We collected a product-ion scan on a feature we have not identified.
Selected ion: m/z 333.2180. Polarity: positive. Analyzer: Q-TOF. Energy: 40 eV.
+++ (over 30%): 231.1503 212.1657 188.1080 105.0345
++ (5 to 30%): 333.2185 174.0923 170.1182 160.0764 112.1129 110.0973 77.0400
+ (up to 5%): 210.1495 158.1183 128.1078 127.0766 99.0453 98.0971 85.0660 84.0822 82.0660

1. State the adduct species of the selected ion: [M+H]+
2. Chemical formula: C19H28N2O3
3. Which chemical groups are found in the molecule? amide; tertiary amine; benzene ring; piperidine
4. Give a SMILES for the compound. O=C(NC1CCN(CCOCC2CCCO2)CC1)c1ccccc1
